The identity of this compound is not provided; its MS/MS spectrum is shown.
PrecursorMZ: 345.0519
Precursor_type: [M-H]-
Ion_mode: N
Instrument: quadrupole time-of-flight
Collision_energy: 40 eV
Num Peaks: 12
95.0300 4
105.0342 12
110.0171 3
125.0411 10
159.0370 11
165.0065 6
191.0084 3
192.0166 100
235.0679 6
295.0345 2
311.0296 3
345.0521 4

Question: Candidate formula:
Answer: C17H12F2N2O2S
Question: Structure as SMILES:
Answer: c1cc(-c2ncsc2NC(=O)c2ccc(OC)cc2F)ccc1F
Question: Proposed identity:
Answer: 2-fluoro-N-[4-(4-fluorophenyl)-1,3-thiazol-5-yl]-4-methoxybenzamide
